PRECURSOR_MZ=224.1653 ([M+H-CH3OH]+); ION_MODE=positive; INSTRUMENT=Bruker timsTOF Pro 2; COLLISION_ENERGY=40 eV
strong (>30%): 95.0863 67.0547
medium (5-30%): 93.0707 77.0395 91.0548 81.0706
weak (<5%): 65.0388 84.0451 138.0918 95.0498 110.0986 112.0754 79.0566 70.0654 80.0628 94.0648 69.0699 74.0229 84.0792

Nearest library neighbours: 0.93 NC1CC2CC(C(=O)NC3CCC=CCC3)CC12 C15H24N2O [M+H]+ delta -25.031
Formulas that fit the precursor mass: C14H25NO3 (+3.1 ppm), C12H22FN5 (-6.6 ppm), C7H22FN7O2 (+9.2 ppm)
Molecular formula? C14H25NO3
Record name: N-{[1-(hydroxymethyl)cyclopentyl]methyl}-2-(1-methoxycyclobutyl)acetamide
Compound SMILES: COC1(CC(=O)NCC2(CO)CCCC2)CCC1
